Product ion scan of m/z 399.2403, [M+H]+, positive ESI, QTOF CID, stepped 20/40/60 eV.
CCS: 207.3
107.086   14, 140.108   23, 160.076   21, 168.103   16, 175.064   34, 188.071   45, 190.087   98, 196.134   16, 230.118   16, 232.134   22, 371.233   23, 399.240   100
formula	C22H30N4O3
precursor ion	C22H31N4O3+
fragments	168.103 C9H14NO2+, 140.108 C8H14NO+, 107.086 C8H11+
groups	amide, alcohol, benzene ring, piperidine
smiles	CCc1c(C(=O)N2CC3CCCC(C2)C3O)nnn1-c1ccc(OC(C)C)cc1
